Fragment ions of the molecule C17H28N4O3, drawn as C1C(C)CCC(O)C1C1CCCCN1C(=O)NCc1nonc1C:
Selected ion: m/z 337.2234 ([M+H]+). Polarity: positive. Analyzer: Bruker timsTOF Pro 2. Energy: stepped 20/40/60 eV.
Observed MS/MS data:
	67.0541: 2%
	79.0541: 4%
	81.0696: 7%
	84.0805: 44%
	89.0388: 3%
	93.0700: 4%
	95.0858: 10%
	107.0855: 4%
	114.0668: 6%
	121.1014: 3%
	128.0710: 40%
	135.0442: 4%
	163.1483: 3%
	180.1752: 100%
	198.1856: 4%
	206.1543: 12%
	223.1194: 12%
	224.1651: 43%
	319.2137: 45%
	337.2244: 11%
CCS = 182.5
